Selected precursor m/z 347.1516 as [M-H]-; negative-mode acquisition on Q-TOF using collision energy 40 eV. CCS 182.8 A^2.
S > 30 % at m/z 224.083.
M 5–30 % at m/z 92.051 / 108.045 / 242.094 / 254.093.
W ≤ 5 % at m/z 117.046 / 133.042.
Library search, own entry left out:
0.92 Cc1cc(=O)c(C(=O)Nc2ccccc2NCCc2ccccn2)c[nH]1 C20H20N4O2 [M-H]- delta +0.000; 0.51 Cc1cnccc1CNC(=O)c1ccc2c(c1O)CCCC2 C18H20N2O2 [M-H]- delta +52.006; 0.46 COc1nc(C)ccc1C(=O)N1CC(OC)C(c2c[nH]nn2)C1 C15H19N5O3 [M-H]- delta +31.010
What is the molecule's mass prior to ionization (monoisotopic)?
348.1586
Deduce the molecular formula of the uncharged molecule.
C20H20N4O2
Can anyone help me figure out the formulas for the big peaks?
254.093 C14H12N3O2-; 242.094 C13H12N3O2-; 224.083 C13H10N3O-; 133.042 C7H5N2O-; 117.046 C7H5N2-; 108.045 C6H6NO-; 92.051 C6H6N-
SMILES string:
Cc1ccc(C(=O)Nc2ccccc2NCCc2ccccn2)c(=O)[nH]1
